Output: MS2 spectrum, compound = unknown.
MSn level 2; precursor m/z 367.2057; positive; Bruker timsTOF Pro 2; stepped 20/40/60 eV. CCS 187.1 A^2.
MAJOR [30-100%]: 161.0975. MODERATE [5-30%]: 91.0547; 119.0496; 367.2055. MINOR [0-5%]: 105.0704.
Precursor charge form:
[M+H]+
What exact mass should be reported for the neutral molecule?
366.1977
Which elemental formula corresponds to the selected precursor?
C19H31N2O3S+
Major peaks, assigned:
161.0975 C11H13O+; 119.0496 C8H7O+; 105.0704 C8H9+; 91.0547 C7H7+
Assignment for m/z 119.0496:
C8H7O+
Neutral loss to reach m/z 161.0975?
C8H18N2O2S
Fingerprint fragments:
91.0547 = benzyl/tropylium
Provide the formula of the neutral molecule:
C19H30N2O3S
Rings/DBs:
6
Structural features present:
secondary amine; sulfonamide; benzene ring; piperidine
Which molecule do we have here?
N-[(2,2-dimethyl-2,3-dihydro-1-benzofuran-7-yl)methyl]-1-(propane-1-sulfonyl)piperidin-4-amine
Enter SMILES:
CCCS(=O)(=O)N1CCC(NCc2cccc3c2OC(C)(C)C3)CC1
